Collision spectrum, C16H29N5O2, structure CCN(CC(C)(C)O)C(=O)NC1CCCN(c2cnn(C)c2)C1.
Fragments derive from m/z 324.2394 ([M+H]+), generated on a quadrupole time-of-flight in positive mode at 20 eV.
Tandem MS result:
100.1123 : 5.5 | 118.1230 : 39.5 | 160.0871 : 9.2 | 164.1188 : 9.7 | 176.0819 : 2.6 | 194.0928 : 11.7 | 207.1245 : 100.0 | 306.2292 : 7.5 | 324.2401 : 40.6
